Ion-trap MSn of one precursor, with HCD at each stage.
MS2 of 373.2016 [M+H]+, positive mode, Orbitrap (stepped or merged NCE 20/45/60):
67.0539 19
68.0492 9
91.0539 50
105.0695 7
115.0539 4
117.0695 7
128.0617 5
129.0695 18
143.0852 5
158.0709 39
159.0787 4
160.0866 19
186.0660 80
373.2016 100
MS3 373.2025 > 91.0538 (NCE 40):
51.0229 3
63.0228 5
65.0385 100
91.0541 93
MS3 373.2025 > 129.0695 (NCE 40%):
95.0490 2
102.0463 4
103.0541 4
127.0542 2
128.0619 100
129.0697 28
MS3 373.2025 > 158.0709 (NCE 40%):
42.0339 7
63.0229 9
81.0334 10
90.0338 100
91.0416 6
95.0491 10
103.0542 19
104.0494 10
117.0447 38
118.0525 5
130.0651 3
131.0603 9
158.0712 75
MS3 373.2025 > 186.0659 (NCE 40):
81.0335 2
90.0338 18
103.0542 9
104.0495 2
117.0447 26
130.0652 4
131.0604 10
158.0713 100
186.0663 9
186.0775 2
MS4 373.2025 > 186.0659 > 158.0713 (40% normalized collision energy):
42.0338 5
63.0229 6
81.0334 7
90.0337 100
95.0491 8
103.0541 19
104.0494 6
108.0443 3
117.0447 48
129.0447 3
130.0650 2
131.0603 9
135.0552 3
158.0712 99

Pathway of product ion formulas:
C23H25N4O+ -(C16H18N4O)-> C7H7+
C23H25N4O+ -(C13H16N4O)-> C10H9+
C23H25N4O+ -(C14H17NO)-> C9H8N3+
C23H25N4O+ -(C13H17N)-> C10H8N3O+ -(CO)-> C9H8N3+
FORMULA	C23H24N4O
SMILES	Cc1nc(-c2ccc(C(=O)N3C4CCC3CC(c3ccccc3)C4)cc2)n[nH]1
